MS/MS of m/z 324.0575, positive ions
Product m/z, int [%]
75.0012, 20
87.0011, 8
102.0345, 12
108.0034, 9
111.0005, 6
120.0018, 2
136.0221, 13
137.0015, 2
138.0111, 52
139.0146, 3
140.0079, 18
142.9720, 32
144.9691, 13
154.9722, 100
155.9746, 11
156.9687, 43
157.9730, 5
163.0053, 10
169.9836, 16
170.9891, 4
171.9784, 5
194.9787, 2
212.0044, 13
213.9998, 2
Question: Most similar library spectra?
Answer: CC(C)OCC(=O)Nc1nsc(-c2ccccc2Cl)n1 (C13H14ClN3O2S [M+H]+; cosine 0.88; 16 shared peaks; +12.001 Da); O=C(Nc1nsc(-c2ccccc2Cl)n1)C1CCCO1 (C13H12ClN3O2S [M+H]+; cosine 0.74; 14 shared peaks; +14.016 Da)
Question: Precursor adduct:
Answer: [M+H]+
Question: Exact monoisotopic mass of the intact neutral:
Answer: 323.0495
Question: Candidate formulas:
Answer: C14H14ClN3O2S (+2.2 ppm), C12H16ClFNO4P (+3.9 ppm), C11H13Cl2F2N5 (-4.3 ppm); 87 CHNOPSFCl formulas within 10 ppm
Question: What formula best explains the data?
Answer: C14H14ClN3O2S
Question: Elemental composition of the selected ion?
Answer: C14H15ClN3O2S+
Question: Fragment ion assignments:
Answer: 212.0044 C8H7ClN3S+, 87.0011 C2H3N2S+
Question: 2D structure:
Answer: O=C(COCC1CC1)Nc1nsc(-c2ccccc2Cl)n1
Question: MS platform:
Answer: Bruker timsTOF Pro 2
Question: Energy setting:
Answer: 60 eV
Question: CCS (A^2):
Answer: 172.5
